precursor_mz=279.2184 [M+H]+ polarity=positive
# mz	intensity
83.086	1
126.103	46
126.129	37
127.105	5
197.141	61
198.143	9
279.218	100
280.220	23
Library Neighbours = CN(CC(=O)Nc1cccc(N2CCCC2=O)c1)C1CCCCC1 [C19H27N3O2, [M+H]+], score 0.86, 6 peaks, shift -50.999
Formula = C15H26N4O
Precursor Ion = C15H27N4O+
Fragments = 197.141 C9H17N4O+, 126.129 C8H16N+, 126.103 C6H12N3+
Smiles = Cc1nn(C)c(C)c1NC(=O)CN(C)C1CCCCC1
Instrument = Bruker timsTOF Pro 2
Collision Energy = 20 eV
Ccs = 169.9
